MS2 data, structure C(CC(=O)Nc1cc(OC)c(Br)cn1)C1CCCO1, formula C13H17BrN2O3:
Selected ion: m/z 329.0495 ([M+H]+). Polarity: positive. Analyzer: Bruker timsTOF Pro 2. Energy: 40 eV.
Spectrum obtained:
STRONG, over 30%: m/z 81.0700 85.0286 127.0759 202.9821
MEDIUM, 5 to 30%: m/z 79.0544 81.0336 109.0652
